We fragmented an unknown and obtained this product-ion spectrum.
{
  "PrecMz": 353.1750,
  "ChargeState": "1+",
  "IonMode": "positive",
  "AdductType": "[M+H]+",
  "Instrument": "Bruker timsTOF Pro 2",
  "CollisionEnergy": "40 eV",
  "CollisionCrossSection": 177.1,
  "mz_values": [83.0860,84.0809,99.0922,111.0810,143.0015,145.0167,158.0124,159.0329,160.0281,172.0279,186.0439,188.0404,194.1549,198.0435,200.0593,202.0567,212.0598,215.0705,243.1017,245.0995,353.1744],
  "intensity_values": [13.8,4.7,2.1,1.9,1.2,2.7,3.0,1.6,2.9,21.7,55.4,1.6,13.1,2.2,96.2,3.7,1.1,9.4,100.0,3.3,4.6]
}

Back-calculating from [M+H]+, 353.1750 - 1.0073 yields a neutral mass of 352.1677 Da.
Entry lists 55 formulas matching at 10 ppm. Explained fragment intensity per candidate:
C15H24N6O2S -1.2 ppm, 100%
C12H22F2N6O4 +1.9 ppm, 100%
C17H25ClN4O2 +3.2 ppm, 100%
C13H23F3N6S +5.7 ppm, 100%
Tie-break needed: C17H25ClN4O2 = C15H24N6O2S on fragment coverage. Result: C17H25ClN4O2 (+3.2 ppm, RDBE 7).
Given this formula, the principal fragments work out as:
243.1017 C10H16ClN4O+, loss of C7H10O
215.0705 C8H12ClN4O+, loss of C9H14O
200.0593 C8H11ClN3O+, loss of C9H15NO
194.1549 C12H20NO+, loss of C5H6ClN3O
186.0439 C7H9ClN3O+, loss of C10H17NO
172.0279 C6H7ClN3O+, loss of C11H19NO
84.0809 C5H10N+, loss of C12H16ClN3O2
83.0860 C6H11+, loss of C11H15ClN4O2
Proposed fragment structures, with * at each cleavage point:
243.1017 *N1CCCN(c2nc(OC)ncc2Cl)CC1
194.1549 *CCCN(CC*)C(=O)CC1CCCC1
83.0860 *CC1CCCC1
We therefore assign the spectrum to COc1ncc(Cl)c(N2CCCN(C(=O)CC3CCCC3)CC2)n1, a compound of formula C17H25ClN4O2.
